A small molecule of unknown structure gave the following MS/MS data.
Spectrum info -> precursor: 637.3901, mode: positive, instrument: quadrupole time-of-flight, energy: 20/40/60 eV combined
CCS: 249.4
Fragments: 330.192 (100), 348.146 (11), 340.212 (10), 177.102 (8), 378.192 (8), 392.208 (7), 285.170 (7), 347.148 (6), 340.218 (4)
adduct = [2M+Na]+
formula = C15H25N5O2
smiles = Cn1nncc1CC(=O)N1CCCC(CN2CCOCC2)C1
